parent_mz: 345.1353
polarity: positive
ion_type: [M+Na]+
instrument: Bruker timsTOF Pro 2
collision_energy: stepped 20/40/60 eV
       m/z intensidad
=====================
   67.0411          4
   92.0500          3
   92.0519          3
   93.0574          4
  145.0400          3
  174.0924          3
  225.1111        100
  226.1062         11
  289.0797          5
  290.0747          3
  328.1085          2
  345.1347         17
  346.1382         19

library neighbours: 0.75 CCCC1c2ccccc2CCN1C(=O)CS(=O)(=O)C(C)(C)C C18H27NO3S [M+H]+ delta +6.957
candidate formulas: C15H22N4O2S (-0.8 ppm), C12H21ClF2N6 (-7.3 ppm), C11H23F4N2O2P (+8.5 ppm), C18H18N4O2 (+9.6 ppm); 38 CHNOPSFCl formulas within 10 ppm
formula: C15H22N4O2S
fragments: 225.1111 C11H14N4Na+, 92.0500 C6H6N+
smiles: CN(CCn1cccn1)c1ccc(S(=O)(=O)C(C)(C)C)nc1
name: N-methyl-6-(2-methylpropane-2-sulfonyl)-N-[2-(1H-pyrazol-1-yl)ethyl]pyridin-3-amine
